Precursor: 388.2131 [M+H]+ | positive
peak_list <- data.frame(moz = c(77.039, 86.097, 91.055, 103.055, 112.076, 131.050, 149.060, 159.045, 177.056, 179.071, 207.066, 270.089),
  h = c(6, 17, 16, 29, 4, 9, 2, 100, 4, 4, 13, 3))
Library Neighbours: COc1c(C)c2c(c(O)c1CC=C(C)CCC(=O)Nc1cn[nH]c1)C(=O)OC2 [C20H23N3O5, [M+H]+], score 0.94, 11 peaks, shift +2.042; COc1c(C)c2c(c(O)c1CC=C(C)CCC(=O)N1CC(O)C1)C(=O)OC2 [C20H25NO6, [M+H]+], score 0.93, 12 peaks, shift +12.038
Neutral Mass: 387.2046
Formula: C22H29NO5
Groups: lactone; amide; phenol; methoxy; benzene ring; piperidine
Smiles: COc1c(C)c2c(c(O)c1CC=C(C)CCC(=O)N1CCCCC1)C(=O)OC2
Name: 7-hydroxy-5-methoxy-4-methyl-6-[3-methyl-6-oxo-6-(piperidin-1-yl)hex-2-en-1-yl]-1,3-dihydro-2-benzofuran-1-one
Instrument: Bruker timsTOF Pro 2
Collision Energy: 60 eV
Ccs: 194.2
